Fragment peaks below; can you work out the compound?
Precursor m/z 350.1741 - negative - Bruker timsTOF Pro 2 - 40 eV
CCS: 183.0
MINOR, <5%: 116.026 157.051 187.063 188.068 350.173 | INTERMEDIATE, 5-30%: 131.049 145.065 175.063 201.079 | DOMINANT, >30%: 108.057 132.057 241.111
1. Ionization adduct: [M-H]-
2. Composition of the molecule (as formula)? C18H21N7O
3. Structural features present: amide; pyridine; pyrrolidine; imidazole
4. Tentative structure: Cc1nc2c(C(=O)N3CCCC3Cn3cc(C4CC4)nn3)ccnc2[nH]1
